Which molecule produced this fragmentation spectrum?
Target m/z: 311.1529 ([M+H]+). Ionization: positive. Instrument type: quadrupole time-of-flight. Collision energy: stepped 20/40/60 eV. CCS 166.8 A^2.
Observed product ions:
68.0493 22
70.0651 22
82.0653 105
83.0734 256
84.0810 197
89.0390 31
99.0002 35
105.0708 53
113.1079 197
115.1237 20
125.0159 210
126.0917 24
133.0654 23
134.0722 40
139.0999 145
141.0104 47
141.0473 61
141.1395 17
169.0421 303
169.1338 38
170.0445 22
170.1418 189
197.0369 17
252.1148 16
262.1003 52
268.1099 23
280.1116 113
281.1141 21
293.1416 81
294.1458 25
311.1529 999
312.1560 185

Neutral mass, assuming [M+H]+: 311.1529 - 1.0073 = 310.1456 Da.
Formula: C16H23ClN2O2, +2.6 ppm, RDBE 6 (one of 30 candidates at 10 ppm).
My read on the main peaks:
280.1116 C15H19ClNO2+, loss of methylamine (CH5N)
170.1418 C9H18N2O+, loss of C7H6ClO
169.0421 C9H10ClO+, loss of C7H14N2O
139.0999 C8H13NO+, loss of C8H11ClNO
125.0159 C7H6Cl+, loss of C9H18N2O2; chlorobenzyl
113.1079 C6H13N2+, loss of C10H11ClO2
84.0810 C5H10N+, loss of C11H14ClNO2; tetrahydropyridinium (piperidine type)
83.0734 C5H9N+, loss of C11H15ClNO2
82.0653 C5H8N+, loss of C11H16ClNO2
Each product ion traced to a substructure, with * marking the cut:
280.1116 *C1CCN(C(=O)C(C)Oc2ccc(Cl)cc2C)CC1
170.1418 *C(C)C(=O)N1CCC(NC)CC1
169.0421 *C(C)Oc1ccc(Cl)cc1C
139.0999 *C1CCN(C(=O)C(*)C)CC1
The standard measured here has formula C16H23ClN2O2 and structure CNC1CCN(C(=O)C(C)Oc2ccc(Cl)cc2C)CC1.
This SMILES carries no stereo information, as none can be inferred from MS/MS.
